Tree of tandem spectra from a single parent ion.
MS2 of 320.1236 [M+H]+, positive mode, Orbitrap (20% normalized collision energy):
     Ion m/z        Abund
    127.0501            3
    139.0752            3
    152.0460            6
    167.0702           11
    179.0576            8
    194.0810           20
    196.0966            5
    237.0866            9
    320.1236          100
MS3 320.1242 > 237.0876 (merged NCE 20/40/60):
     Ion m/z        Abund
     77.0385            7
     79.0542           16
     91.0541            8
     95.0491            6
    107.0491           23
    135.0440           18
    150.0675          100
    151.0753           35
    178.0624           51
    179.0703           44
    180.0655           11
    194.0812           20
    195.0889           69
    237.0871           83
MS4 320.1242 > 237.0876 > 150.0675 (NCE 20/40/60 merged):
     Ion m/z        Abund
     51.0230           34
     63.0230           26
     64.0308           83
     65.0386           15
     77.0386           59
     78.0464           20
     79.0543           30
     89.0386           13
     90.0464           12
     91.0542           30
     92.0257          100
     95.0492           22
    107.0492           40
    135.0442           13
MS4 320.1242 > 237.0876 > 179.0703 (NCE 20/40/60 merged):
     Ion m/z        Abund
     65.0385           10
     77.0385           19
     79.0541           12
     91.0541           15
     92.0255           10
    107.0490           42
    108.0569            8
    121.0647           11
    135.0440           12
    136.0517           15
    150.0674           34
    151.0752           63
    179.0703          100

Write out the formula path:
C15H18N3O5+ -(C4H5NO)-> C11H13N2O4+ -(C2H3N2O2)-> C9H10O2+
C15H18N3O5+ -(C4H5NO)-> C11H13N2O4+ -(CH2N2O)-> C10H11O3+
Assigned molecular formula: C15H17N3O5. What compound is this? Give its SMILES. COc1cc(OC)c(OC)cc1C=NNC(=O)c1cc(C)on1.
